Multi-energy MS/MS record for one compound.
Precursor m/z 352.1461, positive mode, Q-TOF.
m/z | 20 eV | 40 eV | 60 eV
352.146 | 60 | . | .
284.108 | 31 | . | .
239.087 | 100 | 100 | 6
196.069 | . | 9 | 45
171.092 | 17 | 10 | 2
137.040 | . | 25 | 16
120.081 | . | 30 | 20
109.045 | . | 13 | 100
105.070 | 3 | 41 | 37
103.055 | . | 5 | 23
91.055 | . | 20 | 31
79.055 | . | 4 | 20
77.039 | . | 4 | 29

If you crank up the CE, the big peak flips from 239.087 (C16H12FO+) to 109.045 (C7H6F+).
{"adduct": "[M+H]+", "fragments": "284.108 C17H15FNO2+; 239.087 C16H12FO+; 171.092 C11H11N2+; 137.040 C8H6FO+; 109.045 C7H6F+; 105.070 C8H9+; 103.055 C8H7+; 91.055 C7H7+", "formula": "C20H18FN3O2", "smiles": "O=C(NCc1cccc(Cn2cccn2)c1)C1Cc2cc(F)ccc2O1", "name": "5-fluoro-N-({3-[(1H-pyrazol-1-yl)methyl]phenyl}methyl)-2,3-dihydro-1-benzofuran-2-carboxamide"}
